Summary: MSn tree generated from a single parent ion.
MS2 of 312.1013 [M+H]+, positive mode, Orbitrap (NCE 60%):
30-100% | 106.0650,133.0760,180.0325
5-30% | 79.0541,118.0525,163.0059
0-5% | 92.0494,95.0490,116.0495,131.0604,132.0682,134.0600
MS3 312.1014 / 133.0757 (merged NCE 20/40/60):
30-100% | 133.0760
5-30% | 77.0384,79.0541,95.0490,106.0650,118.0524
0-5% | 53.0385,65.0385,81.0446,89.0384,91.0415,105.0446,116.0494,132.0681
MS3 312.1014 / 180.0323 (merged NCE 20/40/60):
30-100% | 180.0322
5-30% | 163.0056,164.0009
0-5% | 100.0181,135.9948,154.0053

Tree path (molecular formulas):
C16H15ClN5+, minus C8H6ClN3 gives C8H9N2+
C16H15ClN5+, minus C8H8N2 gives C8H7ClN3+
- MolecularFormula: C16H14ClN5
- Please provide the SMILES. Clc1ccc2ncnc(N3C4CCC3c3cn[nH]c3C4)c2c1
